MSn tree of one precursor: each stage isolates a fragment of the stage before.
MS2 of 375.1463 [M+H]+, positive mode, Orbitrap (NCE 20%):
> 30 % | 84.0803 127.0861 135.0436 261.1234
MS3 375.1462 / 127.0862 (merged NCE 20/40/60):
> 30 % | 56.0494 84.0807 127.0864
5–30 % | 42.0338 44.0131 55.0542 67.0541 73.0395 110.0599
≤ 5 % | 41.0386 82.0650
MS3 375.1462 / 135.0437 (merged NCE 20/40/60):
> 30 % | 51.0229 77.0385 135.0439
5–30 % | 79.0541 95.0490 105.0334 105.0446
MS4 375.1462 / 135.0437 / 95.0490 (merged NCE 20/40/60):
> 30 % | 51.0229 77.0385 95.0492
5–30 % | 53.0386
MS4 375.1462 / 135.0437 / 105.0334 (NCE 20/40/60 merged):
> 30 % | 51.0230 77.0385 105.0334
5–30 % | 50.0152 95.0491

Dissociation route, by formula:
C18H20FN4O4+, minus C12H9FN2O3 gives C6H11N2O+
C18H20FN4O4+, minus C10H13FN4O2 gives C8H7O2+, minus C2O gives C6H7O+
C18H20FN4O4+, minus C10H13FN4O2 gives C8H7O2+, minus CH2O gives C7H5O+
{"formula": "C18H19FN4O4", "smiles": "n1cc(F)cnc1OC1CCCN(C(=O)NCc2ccc3c(c2)OCO3)C1"}
